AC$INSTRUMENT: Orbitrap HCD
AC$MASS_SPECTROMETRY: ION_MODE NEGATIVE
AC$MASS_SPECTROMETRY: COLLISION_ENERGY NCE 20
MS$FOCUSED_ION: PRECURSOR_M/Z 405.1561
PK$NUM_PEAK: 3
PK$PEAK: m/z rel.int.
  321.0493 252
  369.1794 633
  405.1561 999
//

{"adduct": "[M+Cl]-", "candidate_formulas": "C19H25F3N2O2 (-0.3 ppm), C9H23F5N8O2 (+0.8 ppm), C14H31FN4O2S2 (-1.5 ppm); 30 CHNOPSFCl formulas within 5 ppm", "formula": "C19H25F3N2O2", "fragments": "369.1794 C19H24F3N2O2-", "neutral_losses": "ClH (hydrogen chloride) to 369.1794", "groups": "amide; benzene ring; trifluoromethyl", "smiles": "FC(F)(F)c1ccc(C2CC(NC(=O)C(NC(C)=O)C(C)CC)C2)cc1"}
